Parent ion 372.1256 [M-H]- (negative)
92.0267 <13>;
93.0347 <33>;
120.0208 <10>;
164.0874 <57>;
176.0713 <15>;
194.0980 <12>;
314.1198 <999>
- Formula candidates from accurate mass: C20H20FNO5 (+0.9 ppm), C10H18F3N7O5 (+1.9 ppm), C18H25F2NOS2 (-4.5 ppm), C18H17F2N5O2 (-5.8 ppm), C13H23N7O2S2 (-6.9 ppm); 93 CHNOPSFCl formulas within 10 ppm
- Which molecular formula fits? C20H20FNO5
- Enter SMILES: Cc1cc(C2CN(C(=O)c3ccc(OCC(=O)O)cc3)CCO2)ccc1F
- Instrument: Bruker timsTOF Pro 2
- CE: 40 eV
- Collision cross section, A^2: 186.9
